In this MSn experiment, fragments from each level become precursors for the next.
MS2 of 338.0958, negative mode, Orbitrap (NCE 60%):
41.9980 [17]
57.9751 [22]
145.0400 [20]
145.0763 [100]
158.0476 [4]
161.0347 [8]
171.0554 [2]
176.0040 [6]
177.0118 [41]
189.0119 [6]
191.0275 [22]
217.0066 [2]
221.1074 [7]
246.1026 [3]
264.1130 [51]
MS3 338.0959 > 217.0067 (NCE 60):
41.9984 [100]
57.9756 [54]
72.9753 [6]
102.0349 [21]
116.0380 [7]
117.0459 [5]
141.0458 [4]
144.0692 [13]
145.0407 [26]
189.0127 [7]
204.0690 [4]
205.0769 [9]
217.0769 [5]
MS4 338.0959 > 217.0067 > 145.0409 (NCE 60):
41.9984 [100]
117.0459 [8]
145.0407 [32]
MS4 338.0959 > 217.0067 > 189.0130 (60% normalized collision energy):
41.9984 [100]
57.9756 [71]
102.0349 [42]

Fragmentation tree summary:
C18H16N3O2S- -(C8H11N)-> C10H5N2O2S- -(C2OS)-> C8H5N2O-
C18H16N3O2S- -(C8H11N)-> C10H5N2O2S- -(CO)-> C9H5N2OS-
1. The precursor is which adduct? [M-H]-
2. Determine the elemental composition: C18H17N3O2S
3. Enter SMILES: Cc1cccc(C)c1NC(=O)CSc1nc(=O)c2ccccc2[nH]1
